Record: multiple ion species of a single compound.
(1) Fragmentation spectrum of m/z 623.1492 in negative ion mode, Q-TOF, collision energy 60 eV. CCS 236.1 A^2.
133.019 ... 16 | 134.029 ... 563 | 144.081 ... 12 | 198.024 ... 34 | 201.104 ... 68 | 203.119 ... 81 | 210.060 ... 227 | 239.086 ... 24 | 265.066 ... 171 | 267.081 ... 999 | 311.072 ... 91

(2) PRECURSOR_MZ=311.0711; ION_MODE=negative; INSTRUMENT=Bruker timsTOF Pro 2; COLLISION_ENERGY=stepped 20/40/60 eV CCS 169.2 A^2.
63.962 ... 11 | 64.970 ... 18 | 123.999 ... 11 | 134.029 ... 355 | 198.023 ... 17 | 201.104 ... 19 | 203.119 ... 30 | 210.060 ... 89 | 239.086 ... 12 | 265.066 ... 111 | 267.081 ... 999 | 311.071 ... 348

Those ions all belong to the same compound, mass 312.0782 from 623.1492 as [2M-H]-, 312.0784 from 311.0711 as [M-H]-.
formula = C13H16N2O5S
fragments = from the [M-H]- precursor, 267.081 C12H15N2O3S-, 265.066 C12H13N2O3S-, 210.060 C10H12NO2S-, 134.029 C4H8NO2S-
smiles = O=C(O)CNC(=O)c1cccc(S(=O)(=O)NCC2CC2)c1
